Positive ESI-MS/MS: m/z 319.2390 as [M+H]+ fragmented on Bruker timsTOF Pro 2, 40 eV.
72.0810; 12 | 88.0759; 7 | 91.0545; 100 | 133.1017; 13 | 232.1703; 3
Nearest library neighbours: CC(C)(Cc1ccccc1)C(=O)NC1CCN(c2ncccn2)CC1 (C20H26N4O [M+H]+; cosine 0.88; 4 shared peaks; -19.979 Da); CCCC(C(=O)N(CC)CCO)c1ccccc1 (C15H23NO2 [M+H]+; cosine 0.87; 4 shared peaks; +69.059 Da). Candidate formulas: C16H31FN2O3 (-0.5 ppm), C17H35O3P (-2.1 ppm), C19H30N2O2 (+3.1 ppm), C12H27FN8O (+8.0 ppm), C14H28F2N6 (-8.3 ppm); 10 CHNOPSFCl formulas within 10 ppm. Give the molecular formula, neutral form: C19H30N2O2. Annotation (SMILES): CCCC(C(=O)NCC(C)(C)N1CCOCC1)c1ccccc1.
